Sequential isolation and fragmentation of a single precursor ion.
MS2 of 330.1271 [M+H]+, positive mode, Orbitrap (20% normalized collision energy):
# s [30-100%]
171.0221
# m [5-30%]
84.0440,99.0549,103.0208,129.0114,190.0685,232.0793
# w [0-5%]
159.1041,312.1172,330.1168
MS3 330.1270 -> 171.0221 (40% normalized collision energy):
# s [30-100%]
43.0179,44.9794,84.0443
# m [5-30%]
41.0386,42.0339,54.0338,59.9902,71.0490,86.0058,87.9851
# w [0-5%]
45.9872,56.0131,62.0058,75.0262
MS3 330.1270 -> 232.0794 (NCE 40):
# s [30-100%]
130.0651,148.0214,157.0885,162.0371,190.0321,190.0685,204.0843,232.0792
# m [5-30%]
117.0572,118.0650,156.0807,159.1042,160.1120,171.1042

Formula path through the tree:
C17H20N3O2S+ -(C11H13N)-> C6H7N2O2S+
C17H20N3O2S+ -(C4H6N2O)-> C13H14NOS+
{"formula": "C17H19N3O2S", "smiles": "c12ccccc1n(CCC)cc2SCC(=O)Nc1cc(C)on1"}
